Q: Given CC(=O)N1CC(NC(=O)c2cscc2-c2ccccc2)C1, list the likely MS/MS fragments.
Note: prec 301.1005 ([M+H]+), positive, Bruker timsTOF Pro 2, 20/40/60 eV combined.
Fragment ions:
Large [over 30%]:
115.055, 187.023 [C11H7OS+], 301.101 [C16H17N2O2S+]
Medium [5 to 30%]:
116.071, 159.027 [C10H7S+], 186.038 [C11H8NS+], 204.049 [C11H10NOS+], 242.064 [C14H12NOS+], 259.091 [C14H15N2OS+], 260.076
Small [up to 5%]:
171.027 [C11H7S+], 212.054 [C13H10NS+]
